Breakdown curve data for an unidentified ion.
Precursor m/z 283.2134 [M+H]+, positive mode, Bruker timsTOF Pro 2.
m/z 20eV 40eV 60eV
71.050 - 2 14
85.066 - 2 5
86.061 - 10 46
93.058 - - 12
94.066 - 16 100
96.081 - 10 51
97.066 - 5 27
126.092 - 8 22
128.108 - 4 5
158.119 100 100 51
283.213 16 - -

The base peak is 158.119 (C8H16NO2+) when the collision energy is low and 94.066 (C6H8N+) when it is high.
Formula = C14H26N4O2
Smiles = CCCn1c(C)nnc1CN1CC(OC)CC1COC
